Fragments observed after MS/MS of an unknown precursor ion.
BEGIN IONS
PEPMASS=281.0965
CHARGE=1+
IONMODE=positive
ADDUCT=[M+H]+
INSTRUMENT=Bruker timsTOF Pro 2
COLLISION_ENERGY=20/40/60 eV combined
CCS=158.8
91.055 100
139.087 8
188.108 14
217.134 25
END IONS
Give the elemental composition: C13H16N2O3S
Resolved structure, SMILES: CC(C)c1cc(NS(=O)(=O)Cc2ccccc2)no1
